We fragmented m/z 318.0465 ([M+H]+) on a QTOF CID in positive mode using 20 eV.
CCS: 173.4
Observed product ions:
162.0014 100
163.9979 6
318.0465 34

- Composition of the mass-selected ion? C15H13ClN3OS+
- Can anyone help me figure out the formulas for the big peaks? 162.0014 C8H4NOS+
- Which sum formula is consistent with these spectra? C15H12ClN3OS
- Name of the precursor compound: N-[(4-chloropyridin-2-yl)methyl]-N-methyl-1,3-benzothiazole-6-carboxamide
- Report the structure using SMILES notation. CN(Cc1cc(Cl)ccn1)C(=O)c1ccc2ncsc2c1
